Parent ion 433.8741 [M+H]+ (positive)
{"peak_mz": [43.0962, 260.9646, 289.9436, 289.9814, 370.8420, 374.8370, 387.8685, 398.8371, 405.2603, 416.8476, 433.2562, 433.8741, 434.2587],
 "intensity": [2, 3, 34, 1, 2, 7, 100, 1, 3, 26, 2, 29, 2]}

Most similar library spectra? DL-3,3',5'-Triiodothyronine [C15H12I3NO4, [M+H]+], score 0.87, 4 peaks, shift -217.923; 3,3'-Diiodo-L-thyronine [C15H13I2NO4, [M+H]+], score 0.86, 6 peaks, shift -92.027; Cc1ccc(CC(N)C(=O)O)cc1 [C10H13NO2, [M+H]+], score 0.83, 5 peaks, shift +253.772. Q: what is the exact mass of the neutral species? 432.8672. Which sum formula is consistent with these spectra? C9H9I2NO3. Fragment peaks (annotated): 416.8476 C9H7I2O3+; 387.8685 C8H8I2NO+; 289.9436 C9H7IO3+. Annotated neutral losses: H3N (ammonia) to 416.8476, CH2O2 (formic acid (or H2O + CO)) to 387.8685. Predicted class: Carboxylic acids and derivatives. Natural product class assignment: Amino acids and Peptides / Small peptides. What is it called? 3,5-Diiodo-L-tyrosine. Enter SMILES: NC(Cc1cc(I)c(O)c(I)c1)C(=O)O. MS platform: Orbitrap ID-X. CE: 20% (normalized).
